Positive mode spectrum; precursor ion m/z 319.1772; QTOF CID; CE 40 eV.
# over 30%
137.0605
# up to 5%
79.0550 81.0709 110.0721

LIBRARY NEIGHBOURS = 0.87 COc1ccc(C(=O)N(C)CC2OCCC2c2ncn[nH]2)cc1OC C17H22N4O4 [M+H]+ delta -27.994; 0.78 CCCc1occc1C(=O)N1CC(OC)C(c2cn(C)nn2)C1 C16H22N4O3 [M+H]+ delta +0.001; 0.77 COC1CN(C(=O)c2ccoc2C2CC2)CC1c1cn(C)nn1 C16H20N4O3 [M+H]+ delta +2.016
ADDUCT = [M+H]+
FORMULA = C16H22N4O3
GROUPS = amide, methoxy, pyrrolidine, furan
NAME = 3-[(2S,4R)-1-(5-ethyl-4-methylfuran-2-carbonyl)-4-methoxypyrrolidin-2-yl]-4-methyl-4H-1,2,4-triazole
SMILES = C1C(OC)CC(c2nncn2C)N1C(=O)c1cc(C)c(CC)o1
